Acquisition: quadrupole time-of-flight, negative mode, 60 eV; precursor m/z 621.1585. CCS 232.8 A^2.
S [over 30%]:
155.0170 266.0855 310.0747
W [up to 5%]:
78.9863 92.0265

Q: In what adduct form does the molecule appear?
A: [2M-H]-
Q: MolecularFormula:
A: C14H17NO5S
Q: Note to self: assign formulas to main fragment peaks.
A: 310.0747 C14H16NO5S-, 266.0855 C13H16NO3S-, 155.0170 C7H7O2S-, 78.9863 CH3O2S-
Q: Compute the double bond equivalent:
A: 7
Q: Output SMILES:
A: CS(=O)(=O)c1cccc(C(=O)N2CCCC(C(=O)O)C2)c1
